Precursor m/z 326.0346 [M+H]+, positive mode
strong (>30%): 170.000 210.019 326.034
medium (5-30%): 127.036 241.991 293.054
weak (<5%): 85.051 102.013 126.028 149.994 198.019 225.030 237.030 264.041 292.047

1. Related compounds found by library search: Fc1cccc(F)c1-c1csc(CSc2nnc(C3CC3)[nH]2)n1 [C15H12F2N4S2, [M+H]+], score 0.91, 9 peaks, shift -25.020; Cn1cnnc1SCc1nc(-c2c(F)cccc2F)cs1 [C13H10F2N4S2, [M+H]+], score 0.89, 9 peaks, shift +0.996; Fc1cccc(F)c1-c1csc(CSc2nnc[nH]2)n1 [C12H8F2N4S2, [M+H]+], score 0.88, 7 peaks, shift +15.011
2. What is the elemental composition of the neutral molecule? C12H9F2N5S2
3. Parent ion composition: C12H10F2N5S2+
4. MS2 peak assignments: 241.991 C10H6F2NS2+; 210.019 C10H6F2NS+
5. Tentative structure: Nc1nnc(SCc2nc(-c3c(F)cccc3F)cs2)[nH]1
6. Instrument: Bruker timsTOF Pro 2
7. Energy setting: stepped 20/40/60 eV
8. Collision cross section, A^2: 164.5
